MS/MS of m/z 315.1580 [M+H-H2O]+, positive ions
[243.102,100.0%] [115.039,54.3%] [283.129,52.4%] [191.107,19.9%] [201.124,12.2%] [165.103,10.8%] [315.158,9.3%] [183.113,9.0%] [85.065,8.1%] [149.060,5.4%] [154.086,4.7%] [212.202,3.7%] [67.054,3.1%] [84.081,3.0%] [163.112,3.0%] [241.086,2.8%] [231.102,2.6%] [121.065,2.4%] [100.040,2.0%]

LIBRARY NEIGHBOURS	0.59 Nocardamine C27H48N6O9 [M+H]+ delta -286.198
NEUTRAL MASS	332.1624
CANDIDATE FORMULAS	C14H25ClN4O3 (-0.7 ppm), C20H25FOS (+0.8 ppm), C19H24O5 (-3.3 ppm); 22 CHNOPSFCl formulas within 5 ppm
FORMULA	C19H24O5
PRECURSOR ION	C19H23O4+
SMILES	Cc1cc(O)cc(Oc2cc(C)c(CC(O)C(C)(C)O)c(O)c2)c1
INSTRUMENT	Orbitrap ID-X
COLLISION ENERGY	NCE 20%
